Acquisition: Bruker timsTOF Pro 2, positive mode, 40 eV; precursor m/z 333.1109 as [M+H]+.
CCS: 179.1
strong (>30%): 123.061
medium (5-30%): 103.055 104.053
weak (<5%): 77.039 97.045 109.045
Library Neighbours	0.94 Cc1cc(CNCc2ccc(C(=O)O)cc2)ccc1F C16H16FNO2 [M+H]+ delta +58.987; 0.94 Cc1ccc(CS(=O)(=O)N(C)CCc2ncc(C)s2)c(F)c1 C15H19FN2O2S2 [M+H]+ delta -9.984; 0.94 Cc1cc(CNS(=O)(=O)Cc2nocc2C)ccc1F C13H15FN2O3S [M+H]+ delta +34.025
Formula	C14H21FN2O2S2
Diagnostic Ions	77.039 = phenyl
Smiles	Cc1ccc(F)cc1CNCCS(=O)(=O)N1CCSCC1
